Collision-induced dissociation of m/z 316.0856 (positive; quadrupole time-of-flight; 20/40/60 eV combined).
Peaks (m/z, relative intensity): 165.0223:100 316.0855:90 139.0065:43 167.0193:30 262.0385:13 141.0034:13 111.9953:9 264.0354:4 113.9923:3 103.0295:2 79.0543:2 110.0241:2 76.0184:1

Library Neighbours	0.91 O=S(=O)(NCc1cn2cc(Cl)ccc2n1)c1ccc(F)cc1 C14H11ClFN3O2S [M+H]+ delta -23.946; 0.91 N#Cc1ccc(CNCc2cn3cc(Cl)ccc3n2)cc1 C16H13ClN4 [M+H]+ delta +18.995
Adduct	[M+H]+
Neutral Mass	315.0775
Formula	C16H14ClN3O2
Groups	imide; pyridine; imidazole; aryl chloride
Smiles	O=C1C2CC=CCC2C(=O)N1Cc1cn2cc(Cl)ccc2n1
